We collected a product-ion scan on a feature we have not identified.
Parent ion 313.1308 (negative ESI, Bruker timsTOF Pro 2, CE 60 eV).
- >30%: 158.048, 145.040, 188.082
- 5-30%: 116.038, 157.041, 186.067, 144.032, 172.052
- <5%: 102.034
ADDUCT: [M-H]-
NEUTRAL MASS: 314.1379
PRECURSOR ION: C16H17N4O3-
FRAGMENTS: 188.082 C10H10N3O-; 158.048 C9H6N2O-; 157.041 C9H5N2O-; 145.040 C8H5N2O-; 116.038 C7H4N2-
FORMULA: C16H18N4O3
RDBE: 10
GROUPS: amide, lactam, benzene ring, pyrimidine
SMILES: CN1CC(C(=O)N(C)Cc2nc3ccccc3c(=O)[nH]2)CC1=O
